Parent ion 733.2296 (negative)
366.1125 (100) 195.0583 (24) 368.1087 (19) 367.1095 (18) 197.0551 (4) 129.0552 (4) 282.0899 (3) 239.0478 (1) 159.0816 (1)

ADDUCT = [2M-H]-
FORMULA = C18H22ClNO5
SMILES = O=C(O)CC1CN(C(=O)C2(c3ccc(Cl)cc3)CCOCC2)CCO1
NAME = 2-{4-[4-(4-chlorophenyl)oxane-4-carbonyl]morpholin-2-yl}acetic acid
INSTRUMENT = Bruker timsTOF Pro 2
COLLISION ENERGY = 20/40/60 eV combined
CCS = 260.4
